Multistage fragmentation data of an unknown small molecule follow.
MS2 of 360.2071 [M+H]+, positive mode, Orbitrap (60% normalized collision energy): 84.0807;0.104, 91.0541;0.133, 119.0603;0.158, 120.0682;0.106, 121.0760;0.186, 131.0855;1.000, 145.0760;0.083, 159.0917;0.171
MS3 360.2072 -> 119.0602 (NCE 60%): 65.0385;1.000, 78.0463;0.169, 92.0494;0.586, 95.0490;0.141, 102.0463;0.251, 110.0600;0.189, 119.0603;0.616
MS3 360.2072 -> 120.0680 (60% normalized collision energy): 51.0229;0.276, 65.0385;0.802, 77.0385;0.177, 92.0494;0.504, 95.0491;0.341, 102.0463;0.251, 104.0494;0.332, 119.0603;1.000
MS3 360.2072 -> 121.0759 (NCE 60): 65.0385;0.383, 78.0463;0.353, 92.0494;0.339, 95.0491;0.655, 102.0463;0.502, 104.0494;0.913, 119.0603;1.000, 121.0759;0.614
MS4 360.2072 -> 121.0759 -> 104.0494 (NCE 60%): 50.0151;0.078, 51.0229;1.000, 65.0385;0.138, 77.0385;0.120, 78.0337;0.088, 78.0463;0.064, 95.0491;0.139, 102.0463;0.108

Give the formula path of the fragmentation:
C23H26N3O+ -(C16H19NO)-> C7H7N2+
Q: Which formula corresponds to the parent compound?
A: C23H25N3O
Q: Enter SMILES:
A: O=C(C1CCCc2ccccc21)N1CCC(c2c[nH]c3ncccc23)CC1
